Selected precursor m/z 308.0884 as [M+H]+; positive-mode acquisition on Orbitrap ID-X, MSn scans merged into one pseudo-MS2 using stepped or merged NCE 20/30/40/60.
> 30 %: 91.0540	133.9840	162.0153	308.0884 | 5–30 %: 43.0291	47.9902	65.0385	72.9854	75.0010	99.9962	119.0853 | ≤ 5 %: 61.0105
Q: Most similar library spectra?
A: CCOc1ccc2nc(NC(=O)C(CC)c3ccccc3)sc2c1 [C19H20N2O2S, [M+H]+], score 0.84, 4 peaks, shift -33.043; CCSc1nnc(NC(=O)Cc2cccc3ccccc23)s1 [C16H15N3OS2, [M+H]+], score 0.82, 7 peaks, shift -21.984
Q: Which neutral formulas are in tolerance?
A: C14H17N3OS2 (-0.6 ppm), C13H13N3O6 (+2.2 ppm), C11H15F2N3O3S (+2.9 ppm); 27 CHNOPSFCl formulas within 5 ppm
Q: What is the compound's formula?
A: C14H17N3OS2
Q: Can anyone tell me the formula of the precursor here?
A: C14H18N3OS2+
Q: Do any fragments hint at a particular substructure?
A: 91.0540 = benzyl/tropylium
Q: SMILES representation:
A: CCSc1nnc(NC(=O)C(CC)c2ccccc2)s1
